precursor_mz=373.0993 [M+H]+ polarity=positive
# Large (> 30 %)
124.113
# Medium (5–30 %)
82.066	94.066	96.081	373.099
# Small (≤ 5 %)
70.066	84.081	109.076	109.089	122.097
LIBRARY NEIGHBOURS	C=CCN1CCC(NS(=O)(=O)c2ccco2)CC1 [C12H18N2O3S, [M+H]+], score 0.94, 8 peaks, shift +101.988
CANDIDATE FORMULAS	C16H21ClN2O4S (+2.6 ppm), C22H16N2O2S (-3.3 ppm), C9H16Cl2F2N10 (+4.2 ppm), C11H18F6N2O3S (-5.9 ppm); 147 CHNOPSFCl formulas within 10 ppm
FORMULA	C16H21ClN2O4S
FRAGMENTS	124.113 C8H14N+, 122.097 C8H12N+, 109.076 C6H9N2+, 96.081 C6H10N+, 94.066 C6H8N+, 84.081 C5H10N+, 82.066 C5H8N+, 70.066 C4H8N+
GROUPS	carboxylic acid; tertiary amine; sulfonamide; benzene ring; piperidine; aryl chloride
SMILES	C=CCN1CCC(NS(=O)(=O)c2cc(Cl)cc(C(=O)O)c2C)CC1
NAME	5-chloro-2-methyl-3-{[1-(prop-2-en-1-yl)piperidin-4-yl]sulfamoyl}benzoic acid
INSTRUMENT	Bruker timsTOF Pro 2
COLLISION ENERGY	40 eV
CCS	186.2
